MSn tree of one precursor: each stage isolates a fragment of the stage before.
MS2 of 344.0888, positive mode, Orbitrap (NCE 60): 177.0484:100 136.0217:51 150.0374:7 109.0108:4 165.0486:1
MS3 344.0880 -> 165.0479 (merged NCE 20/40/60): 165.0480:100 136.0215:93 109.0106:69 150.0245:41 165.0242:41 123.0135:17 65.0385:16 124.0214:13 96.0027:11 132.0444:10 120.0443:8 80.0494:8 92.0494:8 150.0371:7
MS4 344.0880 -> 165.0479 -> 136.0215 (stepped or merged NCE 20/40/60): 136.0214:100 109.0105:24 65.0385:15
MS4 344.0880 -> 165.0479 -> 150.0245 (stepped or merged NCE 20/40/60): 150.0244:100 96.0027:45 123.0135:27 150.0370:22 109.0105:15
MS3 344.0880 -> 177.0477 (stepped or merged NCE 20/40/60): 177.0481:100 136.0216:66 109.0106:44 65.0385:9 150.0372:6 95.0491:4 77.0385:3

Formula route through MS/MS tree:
C17H18N3OS2+ -(C9H9NOS)-> C8H9N2S+ -(CH3N)-> C7H6NS+
C17H18N3OS2+ -(C9H9NOS)-> C8H9N2S+ -(CH3)-> C7H6N2S+
C17H18N3OS2+ -(C8H9NOS)-> C9H9N2S+
What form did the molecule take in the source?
[M+H]+
What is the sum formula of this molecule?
C17H17N3OS2
What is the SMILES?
CSc1ccccc1NC(=O)CN(C)c1nc2ccccc2s1
